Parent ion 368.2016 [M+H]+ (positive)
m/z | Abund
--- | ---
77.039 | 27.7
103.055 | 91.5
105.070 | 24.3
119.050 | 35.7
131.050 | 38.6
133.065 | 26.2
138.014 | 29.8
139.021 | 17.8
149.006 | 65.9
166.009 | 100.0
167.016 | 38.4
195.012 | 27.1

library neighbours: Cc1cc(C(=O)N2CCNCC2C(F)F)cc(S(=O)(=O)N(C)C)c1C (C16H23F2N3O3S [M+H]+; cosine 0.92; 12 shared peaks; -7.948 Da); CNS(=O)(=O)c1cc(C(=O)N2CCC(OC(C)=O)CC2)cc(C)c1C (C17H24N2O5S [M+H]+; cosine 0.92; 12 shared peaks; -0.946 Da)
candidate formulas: C15H30FN3O4S (+0.6 ppm), C14H29N3O8 (-3.1 ppm), C18H29N3O3S (+3.7 ppm), C12H26FN7O5 (-9.9 ppm); 41 CHNOPSFCl formulas within 10 ppm
formula: C18H29N3O3S
fragments: 195.012 C9H7O3S+; 167.016 C8H7O2S+; 149.006 C8H5OS+; 133.065 C9H9O+; 131.050 C9H7O+; 105.070 C8H9+; 103.055 C8H7+; 77.039 C6H5+
smiles: CCCN(C(=O)c1cc(C)c(C)c(S(=O)(=O)N(C)C)c1)C1CCNC1
instrument: Bruker timsTOF Pro 2
collision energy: 60 eV
